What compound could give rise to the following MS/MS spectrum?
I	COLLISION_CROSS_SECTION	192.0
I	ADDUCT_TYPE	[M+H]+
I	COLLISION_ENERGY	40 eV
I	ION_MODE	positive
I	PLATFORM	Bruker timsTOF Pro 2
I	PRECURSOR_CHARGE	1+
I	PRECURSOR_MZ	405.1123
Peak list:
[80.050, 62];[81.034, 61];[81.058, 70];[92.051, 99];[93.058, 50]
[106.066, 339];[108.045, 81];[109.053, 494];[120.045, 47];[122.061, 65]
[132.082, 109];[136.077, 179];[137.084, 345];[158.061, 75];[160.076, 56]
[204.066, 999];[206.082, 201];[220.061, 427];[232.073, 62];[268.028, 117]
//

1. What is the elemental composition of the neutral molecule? C19H20N2O6S
2. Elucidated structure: CCOc1cccc(NS(=O)(=O)c2ccc(N3CC(C(=O)O)CC3=O)cc2)c1
